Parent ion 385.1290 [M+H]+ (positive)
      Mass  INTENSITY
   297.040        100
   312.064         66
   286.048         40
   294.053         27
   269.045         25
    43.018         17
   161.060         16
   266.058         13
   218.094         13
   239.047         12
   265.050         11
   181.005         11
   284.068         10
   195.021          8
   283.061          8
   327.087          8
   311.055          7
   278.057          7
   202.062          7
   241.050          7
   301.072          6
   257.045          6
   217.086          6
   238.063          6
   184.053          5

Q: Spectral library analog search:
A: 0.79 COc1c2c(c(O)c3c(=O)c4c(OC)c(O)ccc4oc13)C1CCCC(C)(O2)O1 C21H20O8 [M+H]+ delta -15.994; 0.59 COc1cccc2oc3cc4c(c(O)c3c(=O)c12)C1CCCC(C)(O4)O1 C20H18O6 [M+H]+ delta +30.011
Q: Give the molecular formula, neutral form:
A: C21H20O7
Q: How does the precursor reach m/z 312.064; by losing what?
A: C4H9O
Q: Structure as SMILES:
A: COc1c2c(c(O)c3c(=O)c4c(OC)cccc4oc13)C1CCCC(C)(O2)O1
Q: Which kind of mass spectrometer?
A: Orbitrap ID-X
Q: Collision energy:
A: 60% (normalized)
